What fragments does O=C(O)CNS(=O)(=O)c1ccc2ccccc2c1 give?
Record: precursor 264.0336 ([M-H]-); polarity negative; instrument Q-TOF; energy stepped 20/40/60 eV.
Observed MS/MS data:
abundant, above 30% of base peak: 127.055 [C10H7-] / 191.017 [C10H7O2S-]. less abundant, 5-30%: 142.067 / 143.050 / 206.029 [C10H8NO2S-] / 264.035 [C12H10NO4S-].
